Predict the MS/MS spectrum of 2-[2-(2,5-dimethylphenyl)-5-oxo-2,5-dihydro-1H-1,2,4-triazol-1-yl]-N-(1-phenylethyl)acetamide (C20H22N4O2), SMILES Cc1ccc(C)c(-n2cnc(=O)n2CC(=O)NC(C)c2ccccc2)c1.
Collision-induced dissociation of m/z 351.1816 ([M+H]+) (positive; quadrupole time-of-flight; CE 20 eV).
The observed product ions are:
Peak m/z & intensity % & assignment \\
247.1195 & 100 & C12H15N4O2+ \\
105.0705 & 36 & C8H9+ \\
230.0931 & 18 & C12H12N3O2+ \\
202.0985 & 18 & C11H12N3O+ \\
190.0985 & 9 & C10H12N3O+ \\
351.1820 & 4 & C20H23N4O2+ \\
